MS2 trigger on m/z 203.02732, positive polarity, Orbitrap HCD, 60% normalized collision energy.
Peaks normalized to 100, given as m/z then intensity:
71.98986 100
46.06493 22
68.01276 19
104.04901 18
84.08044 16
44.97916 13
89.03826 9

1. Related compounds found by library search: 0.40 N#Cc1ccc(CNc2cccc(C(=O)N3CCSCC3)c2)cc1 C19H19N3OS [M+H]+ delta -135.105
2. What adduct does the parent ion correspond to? [M+H-H2O]+
3. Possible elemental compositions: C10H8N2O2S (-0.2 ppm), C8H10FO4P (+2.4 ppm), C7H12ClF3S (+2.6 ppm), C5H9ClN6S (+3.7 ppm); 11 CHNOPSFCl formulas within 5 ppm
4. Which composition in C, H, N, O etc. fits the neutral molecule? C10H8N2O2S
5. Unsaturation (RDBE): 8
6. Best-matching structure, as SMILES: Nc1c(-c2ccccc2)nsc1C(=O)O
